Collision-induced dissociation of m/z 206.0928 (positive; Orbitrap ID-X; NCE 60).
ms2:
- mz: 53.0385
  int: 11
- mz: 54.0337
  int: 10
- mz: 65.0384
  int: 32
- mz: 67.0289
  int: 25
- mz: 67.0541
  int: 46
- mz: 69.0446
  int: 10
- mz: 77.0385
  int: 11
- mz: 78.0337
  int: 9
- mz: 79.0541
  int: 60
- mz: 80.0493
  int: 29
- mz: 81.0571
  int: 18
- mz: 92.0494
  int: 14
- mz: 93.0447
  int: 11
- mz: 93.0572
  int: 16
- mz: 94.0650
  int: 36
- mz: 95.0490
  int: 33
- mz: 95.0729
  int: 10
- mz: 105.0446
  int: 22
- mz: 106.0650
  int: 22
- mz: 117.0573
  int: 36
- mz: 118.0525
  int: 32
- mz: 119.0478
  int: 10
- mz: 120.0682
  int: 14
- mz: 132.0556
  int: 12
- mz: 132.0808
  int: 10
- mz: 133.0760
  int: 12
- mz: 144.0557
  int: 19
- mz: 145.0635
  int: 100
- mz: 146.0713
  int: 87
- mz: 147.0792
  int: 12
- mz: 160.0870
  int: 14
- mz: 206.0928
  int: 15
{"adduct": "[M+H]+", "neutral_mass": "205.0851", "precursor_ion": "C10H12N3O2+", "fragments": "160.0870 C9H10N3+; 147.0792 C8H9N3+; 146.0713 C8H8N3+; 145.0635 C8H7N3+; 144.0557 C8H6N3+", "neutral_losses": "CH2O2 (formic acid (or H2O + CO)) to 160.0870", "formula": "C10H11N3O2", "rdbe": "7", "groups": "carboxylic acid, pyrazole, pyrimidine", "smiles": "CC(C)c1ccnc2cc(C(=O)O)nn12"}
